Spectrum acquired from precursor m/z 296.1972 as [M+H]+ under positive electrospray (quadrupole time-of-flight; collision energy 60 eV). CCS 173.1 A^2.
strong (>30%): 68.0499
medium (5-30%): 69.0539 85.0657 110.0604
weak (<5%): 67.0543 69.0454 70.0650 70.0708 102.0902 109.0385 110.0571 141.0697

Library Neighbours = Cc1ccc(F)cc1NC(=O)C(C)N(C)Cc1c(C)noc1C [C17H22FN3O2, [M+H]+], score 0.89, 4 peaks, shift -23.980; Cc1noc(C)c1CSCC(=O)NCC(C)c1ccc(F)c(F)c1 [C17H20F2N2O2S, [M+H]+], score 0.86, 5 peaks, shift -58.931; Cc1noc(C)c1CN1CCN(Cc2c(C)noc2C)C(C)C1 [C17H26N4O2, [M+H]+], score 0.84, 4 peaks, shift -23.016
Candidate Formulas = C15H25N3O3 (+1.1 ppm), C10H26ClN7O (+4.0 ppm), C9H26N7O2P (+4.6 ppm), C14H30ClNO3 (-5.1 ppm); 13 CHNOPSFCl formulas within 10 ppm
Formula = C15H25N3O3
Smiles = Cc1noc(C)c1CN(C)C(C)C(=O)NCC1CCCO1
